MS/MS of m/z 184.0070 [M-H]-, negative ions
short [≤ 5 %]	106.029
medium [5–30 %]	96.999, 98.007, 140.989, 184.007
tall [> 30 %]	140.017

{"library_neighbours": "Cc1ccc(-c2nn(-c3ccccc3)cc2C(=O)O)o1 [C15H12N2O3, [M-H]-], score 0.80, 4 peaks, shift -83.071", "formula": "C7H7NO3S", "precursor_ion": "C7H6NO3S-", "groups": "carboxylic acid, amide, thiophene", "smiles": "CC(=O)Nc1ccc(C(=O)O)s1", "instrument": "Orbitrap ID-X", "collision_energy": "NCE 20%"}
